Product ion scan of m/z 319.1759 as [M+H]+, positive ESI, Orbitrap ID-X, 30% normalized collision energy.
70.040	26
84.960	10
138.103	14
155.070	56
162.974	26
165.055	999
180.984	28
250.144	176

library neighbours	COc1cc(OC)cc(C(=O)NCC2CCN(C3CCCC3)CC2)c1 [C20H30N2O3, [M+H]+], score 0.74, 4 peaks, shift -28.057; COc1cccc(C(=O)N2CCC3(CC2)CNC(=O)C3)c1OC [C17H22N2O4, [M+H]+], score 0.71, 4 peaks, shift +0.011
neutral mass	318.1692
candidate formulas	C12H26F3N2O2P (+0.7 ppm), C14H24F2N4S (-1.1 ppm), C16H22N4O3 (-1.8 ppm), C11H22F4N4O2 (+2.3 ppm), C8H24ClFN8O2 (-2.7 ppm); 14 CHNOPSFCl formulas within 5 ppm
formula	C16H22N4O3
rdbe	8
smiles	COc1cc(OC)cc(C(=O)NC(Cn2nccn2)C(C)C)c1
